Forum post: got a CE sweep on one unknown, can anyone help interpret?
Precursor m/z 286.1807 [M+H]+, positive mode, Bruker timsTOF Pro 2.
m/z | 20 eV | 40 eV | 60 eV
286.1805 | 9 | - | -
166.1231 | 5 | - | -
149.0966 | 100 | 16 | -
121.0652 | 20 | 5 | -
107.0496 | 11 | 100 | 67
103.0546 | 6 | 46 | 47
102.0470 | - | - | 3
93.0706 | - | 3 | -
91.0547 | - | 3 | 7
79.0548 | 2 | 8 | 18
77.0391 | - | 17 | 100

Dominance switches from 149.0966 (C10H13O+) to 77.0391 (C6H5+) across the collision energy range.
1. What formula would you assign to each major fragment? 149.0966 C10H13O+, 121.0652 C8H9O+, 107.0496 C7H7O+, 103.0546 C8H7+, 79.0548 C6H7+, 77.0391 C6H5+
2. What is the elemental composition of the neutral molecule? C18H23NO2
3. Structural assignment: CC(C)Oc1cccc(CNC(CO)c2ccccc2)c1
